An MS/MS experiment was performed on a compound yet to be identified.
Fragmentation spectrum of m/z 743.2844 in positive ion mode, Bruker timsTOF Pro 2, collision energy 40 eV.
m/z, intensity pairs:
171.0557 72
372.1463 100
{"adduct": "[2M+H]+", "formula": "C21H17N5O2", "smiles": "Cc1cc(Oc2ncccn2)ccc1NC(=O)c1ccn(-c2ccccc2)n1"}
